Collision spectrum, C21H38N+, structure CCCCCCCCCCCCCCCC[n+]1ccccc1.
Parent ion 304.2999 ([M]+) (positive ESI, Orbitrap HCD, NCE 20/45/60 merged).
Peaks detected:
41.0385 48 C3H5+
43.0541 52 C3H7+
57.0697 163 C4H9+
71.0852 56 C5H11+
80.0492 879 C5H6N+
304.3002 999 C21H38N+
